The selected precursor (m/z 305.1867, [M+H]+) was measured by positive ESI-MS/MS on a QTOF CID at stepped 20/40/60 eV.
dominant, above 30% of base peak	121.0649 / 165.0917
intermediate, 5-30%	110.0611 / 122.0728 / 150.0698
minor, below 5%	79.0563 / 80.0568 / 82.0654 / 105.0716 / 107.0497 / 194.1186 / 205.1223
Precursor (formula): C17H25N2O3+
Which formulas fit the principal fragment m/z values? 194.1186 C11H16NO2+, 165.0917 C10H13O2+, 150.0698 C9H10O2+, 122.0728 C8H10O+, 121.0649 C8H9O+, 110.0611 C6H8NO+, 82.0654 C5H8N+
Are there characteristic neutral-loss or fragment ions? 121.0649 = methoxybenzyl, 107.0497 = hydroxybenzyl
Which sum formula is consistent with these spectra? C17H24N2O3
Substructure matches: methoxy, tertiary amine, benzene ring
Can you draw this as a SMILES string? C(c1cc(OC)c(OC)cc1C)N(C)Cc1c(C)noc1C
